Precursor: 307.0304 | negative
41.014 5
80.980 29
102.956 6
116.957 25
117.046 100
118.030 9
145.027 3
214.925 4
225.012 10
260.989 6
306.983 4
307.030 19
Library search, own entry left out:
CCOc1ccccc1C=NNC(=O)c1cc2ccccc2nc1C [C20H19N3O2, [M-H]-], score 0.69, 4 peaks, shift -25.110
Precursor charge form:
[M-H]-
What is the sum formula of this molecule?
C14H13ClN2O2S
Identify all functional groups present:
amide; benzene ring; thiophene; aryl chloride
SMILES:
CCOc1ccccc1C=NNC(=O)c1ccc(Cl)s1
Instrument:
Orbitrap ID-X, MSn scans merged into one pseudo-MS2
CE:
NCE 20/30/40/60 merged
